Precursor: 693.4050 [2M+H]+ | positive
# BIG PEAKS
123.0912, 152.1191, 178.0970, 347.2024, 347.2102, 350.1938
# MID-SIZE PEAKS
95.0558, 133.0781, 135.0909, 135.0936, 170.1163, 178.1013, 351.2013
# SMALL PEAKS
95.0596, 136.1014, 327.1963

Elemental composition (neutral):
C16H25F3N4O
Q: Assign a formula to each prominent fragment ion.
178.0970 C9H12N3O+; 135.0909 C8H11N2+; 123.0912 C7H11N2+; 95.0596 C5H7N2+
Substructure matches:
urea, pyrrolidine, pyrazole, trifluoromethyl
Structure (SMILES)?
Cn1cc(C2CCN(C(=O)NC(CC(C)(C)C)C(F)(F)F)C2)cn1
Instrument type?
Bruker timsTOF Pro 2
CE:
60 eV
CCS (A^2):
262.5
